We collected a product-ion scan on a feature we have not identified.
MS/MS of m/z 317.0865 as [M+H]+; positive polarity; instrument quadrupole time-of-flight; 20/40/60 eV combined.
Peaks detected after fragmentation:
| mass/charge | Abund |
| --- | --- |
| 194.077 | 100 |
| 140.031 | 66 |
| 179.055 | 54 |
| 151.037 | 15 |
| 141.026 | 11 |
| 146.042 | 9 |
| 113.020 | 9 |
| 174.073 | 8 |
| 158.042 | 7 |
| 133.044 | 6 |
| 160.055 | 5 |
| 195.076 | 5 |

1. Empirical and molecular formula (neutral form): C12H14F2N4O2S
2. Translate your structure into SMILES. c1cc(F)c(F)c(-n2cc(C(C)(C)NS(C)(=O)=O)nn2)c1
